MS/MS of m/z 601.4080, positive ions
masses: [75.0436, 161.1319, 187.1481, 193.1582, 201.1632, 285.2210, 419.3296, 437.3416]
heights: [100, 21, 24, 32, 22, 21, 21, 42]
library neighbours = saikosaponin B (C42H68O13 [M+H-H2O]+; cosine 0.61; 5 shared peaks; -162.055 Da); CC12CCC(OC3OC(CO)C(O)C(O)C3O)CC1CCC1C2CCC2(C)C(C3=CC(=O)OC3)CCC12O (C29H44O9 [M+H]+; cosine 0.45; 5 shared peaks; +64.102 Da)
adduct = [M+H-H2O]+
candidate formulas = C28H50F4N10O (+1.2 ppm), C27H61Cl2FN8S (+1.9 ppm), C34H59N4O2PS (+2.7 ppm), C36H58O8 (-3.0 ppm); 107 CHNOPSFCl formulas within 5 ppm
formula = C36H58O8
fragments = 437.3416 C30H45O2+, 419.3296 C30H43O+, 285.2210 C20H29O+, 201.1632 C15H21+, 193.1582 C13H21O+, 187.1481 C14H19+, 161.1319 C12H17+, 75.0436 C3H7O2+
np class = Terpenoids > Triterpenoids
smiles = CC1OC(OC2CCC3(C)C(CCC4(C)C3C=CC35OCC6(CCC(C)(C)CC63)C(O)CC45C)C2(C)CO)C(O)C(O)C1O
instrument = Orbitrap ID-X
collision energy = 30% (normalized)
